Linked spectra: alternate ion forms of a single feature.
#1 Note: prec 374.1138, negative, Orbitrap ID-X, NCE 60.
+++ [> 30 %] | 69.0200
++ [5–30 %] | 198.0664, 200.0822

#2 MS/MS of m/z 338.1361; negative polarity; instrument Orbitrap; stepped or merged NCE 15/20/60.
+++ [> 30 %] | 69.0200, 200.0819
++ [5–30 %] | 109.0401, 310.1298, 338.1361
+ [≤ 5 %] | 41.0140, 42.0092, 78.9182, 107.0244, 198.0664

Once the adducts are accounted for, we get 339.1444 from 374.1138 as [M+Cl]-; 339.1434 from 338.1361 as [M-H]-.
{"formula": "C16H17N7O2", "fragments": "from the [M+Cl]- precursor, 200.0822 C11H10N3O-, 198.0664 C11H8N3O-, 69.0200 CHN4-", "smiles": "Cn1ccnc1C(=O)c1cccc(NC(=O)CCCn2cnnn2)c1"}
